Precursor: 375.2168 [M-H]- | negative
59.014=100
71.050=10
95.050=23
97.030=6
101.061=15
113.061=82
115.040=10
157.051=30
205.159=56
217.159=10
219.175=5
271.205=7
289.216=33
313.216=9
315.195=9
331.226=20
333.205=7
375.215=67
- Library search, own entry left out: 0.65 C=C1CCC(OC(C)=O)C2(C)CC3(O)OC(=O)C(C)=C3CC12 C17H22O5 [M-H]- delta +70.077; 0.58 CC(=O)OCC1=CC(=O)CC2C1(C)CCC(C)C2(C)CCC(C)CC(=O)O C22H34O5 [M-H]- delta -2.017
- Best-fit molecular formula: C22H32O5
- Which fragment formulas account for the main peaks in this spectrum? 331.226 C21H31O3-, 289.216 C19H29O2-, 205.159 C14H21O-, 157.051 C7H9O4-, 113.061 C6H9O2-, 101.061 C5H9O2-, 95.050 C6H7O-, 59.014 C2H3O2-
- Is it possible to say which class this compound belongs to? Lipids and lipid-like molecules > Prenol lipids > Diterpenoids
- Natural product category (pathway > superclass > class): Terpenoids / Diterpenoids / Labdane diterpenoids
- 2D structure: C1(=O)C=C(C)C(CCC(=CC(=O)O)COC(C)=O)C2(C)CCCC(C)(C)C12
- Putative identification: 16-Acetoxy-6-oxo-7,13-labdadien-15-oic acid
- What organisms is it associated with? Acritopappus confertus
- Instrument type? Orbitrap ID-X
- Which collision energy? NCE 20%
